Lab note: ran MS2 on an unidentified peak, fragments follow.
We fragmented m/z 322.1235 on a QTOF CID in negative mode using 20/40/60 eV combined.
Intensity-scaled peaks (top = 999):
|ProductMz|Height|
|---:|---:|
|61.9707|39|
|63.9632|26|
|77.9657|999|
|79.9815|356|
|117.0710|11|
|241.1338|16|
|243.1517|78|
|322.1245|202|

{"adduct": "[M-H]-", "formula": "C15H21N3O3S", "groups": "amide, sulfonamide, benzene ring, pyrrolidine", "smiles": "S(N)(=O)(=O)N1CCCC1C(=O)NCC1(c2ccccc2)CC1"}
